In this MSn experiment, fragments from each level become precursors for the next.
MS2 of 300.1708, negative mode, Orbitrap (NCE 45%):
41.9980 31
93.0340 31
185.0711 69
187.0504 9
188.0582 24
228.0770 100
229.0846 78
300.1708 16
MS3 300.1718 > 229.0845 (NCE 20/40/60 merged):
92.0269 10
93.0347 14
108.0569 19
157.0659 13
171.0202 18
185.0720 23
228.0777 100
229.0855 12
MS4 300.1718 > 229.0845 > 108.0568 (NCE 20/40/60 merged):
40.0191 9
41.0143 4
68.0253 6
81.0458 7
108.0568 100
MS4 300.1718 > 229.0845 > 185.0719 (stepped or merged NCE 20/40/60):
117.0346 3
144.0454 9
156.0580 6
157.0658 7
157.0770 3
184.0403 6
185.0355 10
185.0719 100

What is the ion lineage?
C17H22N3O2- -(C5H11)-> C12H11N3O2- -(C7H5O2)-> C5H6N3-
C17H22N3O2- -(C5H11)-> C12H11N3O2- -(CH2NO)-> C11H9N2O-
adduct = [M-H]-
formula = C17H23N3O2
name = N-(1,3-dimethyl-1H-pyrazol-5-yl)-4-(pentyloxy)benzamide
smiles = CCCCCOc1ccc(C(=O)Nc2cc(C)nn2C)cc1
